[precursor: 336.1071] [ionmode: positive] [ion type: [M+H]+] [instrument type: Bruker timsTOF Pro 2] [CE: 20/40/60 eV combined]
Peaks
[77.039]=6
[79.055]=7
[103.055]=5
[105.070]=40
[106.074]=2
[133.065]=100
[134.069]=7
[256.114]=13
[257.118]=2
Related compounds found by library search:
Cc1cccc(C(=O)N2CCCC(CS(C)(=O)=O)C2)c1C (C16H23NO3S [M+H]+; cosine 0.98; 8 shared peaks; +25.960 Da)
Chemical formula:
C17H18FNO3S
Fragment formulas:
256.114 C16H15FNO+; 133.065 C9H9O+; 105.070 C8H9+
Tentative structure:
Cc1cccc(C(=O)Nc2ccc(CS(C)(=O)=O)c(F)c2)c1C
Which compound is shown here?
N-[3-fluoro-4-(methanesulfonylmethyl)phenyl]-2,3-dimethylbenzamide
